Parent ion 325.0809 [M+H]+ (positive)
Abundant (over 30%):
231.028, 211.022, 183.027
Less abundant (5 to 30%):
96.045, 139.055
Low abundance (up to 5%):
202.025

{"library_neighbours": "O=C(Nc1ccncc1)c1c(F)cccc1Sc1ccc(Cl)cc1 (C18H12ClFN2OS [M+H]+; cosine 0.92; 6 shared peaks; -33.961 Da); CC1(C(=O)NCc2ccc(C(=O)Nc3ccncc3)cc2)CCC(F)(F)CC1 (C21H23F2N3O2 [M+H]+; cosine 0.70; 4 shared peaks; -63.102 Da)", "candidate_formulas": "C18H13FN2OS (+1.1 ppm), C17H12N2O5 (-3.1 ppm), C13H8F4N6 (-3.2 ppm), C14H13FN2O6 (-6.6 ppm), C14H19ClF2O2S (-8.1 ppm); 88 CHNOPSFCl formulas within 10 ppm", "formula": "C18H13FN2OS", "precursor_ion": "C18H14FN2OS+", "fragments": "231.028 C13H8FOS+, 211.022 C13H7OS+, 202.025 C12H7FS+, 183.027 C12H7S+", "groups": "amide; benzene ring; pyridine; aryl fluoride", "smiles": "O=C(Nc1ccncc1)c1c(F)cccc1Sc1ccccc1", "name": "2-fluoro-6-(phenylsulfanyl)-N-(pyridin-4-yl)benzamide", "instrument": "Bruker timsTOF Pro 2", "collision_energy": "40 eV", "ccs": "175.9"}
